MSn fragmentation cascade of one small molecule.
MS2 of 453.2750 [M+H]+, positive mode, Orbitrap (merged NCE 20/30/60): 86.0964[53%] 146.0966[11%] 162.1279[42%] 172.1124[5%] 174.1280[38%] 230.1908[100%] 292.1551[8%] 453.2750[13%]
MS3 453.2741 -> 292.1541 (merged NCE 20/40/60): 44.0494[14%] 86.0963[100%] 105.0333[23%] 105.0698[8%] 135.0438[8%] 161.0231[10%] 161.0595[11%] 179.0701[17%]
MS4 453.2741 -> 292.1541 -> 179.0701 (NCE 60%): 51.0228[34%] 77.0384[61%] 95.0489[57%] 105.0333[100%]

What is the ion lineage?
C27H37N2O4+ -(C11H15N)-> C16H22NO4+ -(C6H11NO)-> C10H11O3+
{"formula": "C27H36N2O4", "class": "Organoheterocyclic compounds > Piperidines > Phenylpiperidines", "np_class": "Terpenoids / Diterpenoids / Abietane diterpenoids", "smiles": "CCOc1cc(CC(=O)NC(CC(C)C)c2ccccc2N2CCCCC2)ccc1C(=O)O", "name": "Repaglinide"}
